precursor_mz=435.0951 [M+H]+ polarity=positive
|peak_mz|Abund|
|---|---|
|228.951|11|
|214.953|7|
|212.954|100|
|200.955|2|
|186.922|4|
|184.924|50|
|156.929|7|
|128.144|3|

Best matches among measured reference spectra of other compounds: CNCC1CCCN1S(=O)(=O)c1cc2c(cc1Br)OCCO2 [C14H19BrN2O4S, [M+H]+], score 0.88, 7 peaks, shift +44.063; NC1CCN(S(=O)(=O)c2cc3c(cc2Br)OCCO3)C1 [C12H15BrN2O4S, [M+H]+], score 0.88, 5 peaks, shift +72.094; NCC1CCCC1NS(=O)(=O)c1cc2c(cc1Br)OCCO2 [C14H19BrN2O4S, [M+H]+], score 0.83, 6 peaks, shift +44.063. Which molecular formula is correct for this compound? C17H27BrN2O4S. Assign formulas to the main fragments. 212.954 C8H6BrO2+; 184.924 C6H2BrO2+; 156.929 C5H2BrO+; 128.144 C8H18N+. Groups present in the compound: tertiary amine; sulfonamide; benzene ring; aryl bromide. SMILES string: CCC(CC)C(CNS(=O)(=O)c1cc2c(cc1Br)OCCO2)N(C)C. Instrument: Bruker timsTOF Pro 2. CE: 60 eV. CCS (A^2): 191.3.
